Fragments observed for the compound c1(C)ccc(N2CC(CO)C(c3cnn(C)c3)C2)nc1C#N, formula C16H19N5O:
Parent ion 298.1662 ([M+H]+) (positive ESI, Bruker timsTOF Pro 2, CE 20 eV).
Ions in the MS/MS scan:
major (> 30 %): [146.0718,153.1027,298.1669]
moderate (5–30 %): [135.0920,147.0922,165.1026,198.1035,280.1559]
minor (≤ 5 %): [95.0609,121.0767,216.1142]
